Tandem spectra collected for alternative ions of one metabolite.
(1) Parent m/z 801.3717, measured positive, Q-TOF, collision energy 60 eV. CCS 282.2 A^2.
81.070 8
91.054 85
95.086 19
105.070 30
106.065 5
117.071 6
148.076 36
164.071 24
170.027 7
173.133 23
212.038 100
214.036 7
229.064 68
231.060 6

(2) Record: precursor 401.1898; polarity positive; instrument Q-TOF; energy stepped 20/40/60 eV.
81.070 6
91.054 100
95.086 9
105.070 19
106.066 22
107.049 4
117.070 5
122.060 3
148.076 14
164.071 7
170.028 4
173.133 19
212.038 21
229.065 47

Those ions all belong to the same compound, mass 400.1822 from 801.3717 as [2M+H]+; 400.1825 from 401.1898 as [M+H]+.
1. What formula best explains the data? C22H28N2O3S
2. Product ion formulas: from the [M+H]+ precursor, 212.038 C9H10NO3S+, 173.133 C13H17+, 106.066 C7H8N+, 105.070 C8H9+, 91.054 C7H7+
3. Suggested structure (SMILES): O=S(=O)(NCC1(c2ccccc2)CCCCC1)c1ccc(CNC(C)=O)cc1
4. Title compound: N-[(4-{[(1-phenylcyclohexyl)methyl]sulfamoyl}phenyl)methyl]acetamide
